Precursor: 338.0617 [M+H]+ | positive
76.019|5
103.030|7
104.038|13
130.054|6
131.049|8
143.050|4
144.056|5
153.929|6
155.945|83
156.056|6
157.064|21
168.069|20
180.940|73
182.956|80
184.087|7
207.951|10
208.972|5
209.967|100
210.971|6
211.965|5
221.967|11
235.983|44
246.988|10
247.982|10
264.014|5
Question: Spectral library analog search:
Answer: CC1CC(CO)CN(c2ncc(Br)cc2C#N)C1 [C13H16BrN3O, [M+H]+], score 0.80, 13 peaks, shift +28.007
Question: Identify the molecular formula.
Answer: C13H16BrN5O
Question: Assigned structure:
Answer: CNC(=O)NC1CCN(c2ncc(Br)cc2C#N)CC1
Question: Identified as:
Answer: 1-[1-(5-bromo-3-cyanopyridin-2-yl)piperidin-4-yl]-3-methylurea
Question: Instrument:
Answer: Bruker timsTOF Pro 2
Question: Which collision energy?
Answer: 60 eV
Question: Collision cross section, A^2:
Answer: 166.2
